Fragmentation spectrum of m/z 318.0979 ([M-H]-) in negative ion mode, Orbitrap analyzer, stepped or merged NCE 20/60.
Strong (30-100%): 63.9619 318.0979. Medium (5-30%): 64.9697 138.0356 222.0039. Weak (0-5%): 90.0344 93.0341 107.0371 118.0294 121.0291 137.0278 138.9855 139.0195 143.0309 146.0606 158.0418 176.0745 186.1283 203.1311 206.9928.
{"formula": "C14H19F2NO3S", "rdbe": "5", "smiles": "O=S(=O)(NC1CCCCCC1)c1ccc(OC(F)F)cc1"}
